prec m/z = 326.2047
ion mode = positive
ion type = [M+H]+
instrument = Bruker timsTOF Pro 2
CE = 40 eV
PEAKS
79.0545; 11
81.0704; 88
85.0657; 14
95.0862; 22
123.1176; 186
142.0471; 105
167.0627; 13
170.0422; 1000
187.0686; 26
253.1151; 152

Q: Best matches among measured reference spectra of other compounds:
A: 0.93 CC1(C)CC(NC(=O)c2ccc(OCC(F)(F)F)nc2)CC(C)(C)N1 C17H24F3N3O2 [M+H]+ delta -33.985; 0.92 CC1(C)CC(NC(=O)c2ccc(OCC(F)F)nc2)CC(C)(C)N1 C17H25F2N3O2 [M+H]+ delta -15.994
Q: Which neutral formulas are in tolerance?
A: C12H31N5OS2 (+1.3 ppm), C17H25F2N3O (+2.6 ppm), C14H32ClN3OS (+6.0 ppm), C10H22F3N9 (+7.4 ppm); 20 CHNOPSFCl formulas within 10 ppm
Q: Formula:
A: C17H25F2N3O
Q: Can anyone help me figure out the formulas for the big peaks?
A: 253.1151 C13H15F2N2O+, 170.0422 C8H6F2NO+, 142.0471 C7H6F2N+, 123.1176 C9H15+, 81.0704 C6H9+
Q: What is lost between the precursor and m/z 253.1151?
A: C4H11N
Q: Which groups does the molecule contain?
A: amide; secondary amine; pyridine; piperidine
Q: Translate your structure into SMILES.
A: CC1(C)CC(NC(=O)c2ccc(C(C)(F)F)nc2)CC(C)(C)N1
